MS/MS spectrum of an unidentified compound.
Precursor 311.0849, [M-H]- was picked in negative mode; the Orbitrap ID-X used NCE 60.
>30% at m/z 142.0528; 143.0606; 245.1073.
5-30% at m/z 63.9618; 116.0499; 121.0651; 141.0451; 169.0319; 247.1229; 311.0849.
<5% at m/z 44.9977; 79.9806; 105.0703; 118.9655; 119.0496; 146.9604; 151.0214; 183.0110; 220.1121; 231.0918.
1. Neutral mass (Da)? 312.0932
2. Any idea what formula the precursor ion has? C17H15N2O2S-
3. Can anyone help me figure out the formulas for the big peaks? 169.0319 C8H9O2S-, 143.0606 C9H7N2-, 142.0528 C9H6N2-, 141.0451 C9H5N2-, 63.9618 O2S-
4. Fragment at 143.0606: C9H7N2-
5. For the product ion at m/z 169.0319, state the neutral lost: C9H6N2
6. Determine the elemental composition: C17H16N2O2S
7. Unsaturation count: 11
8. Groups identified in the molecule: aniline nitrogen, sulfonamide, benzene ring, pyridine
9. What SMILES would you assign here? Cc1ccc(S(=O)(=O)Nc2cnc3ccccc3c2)cc1C
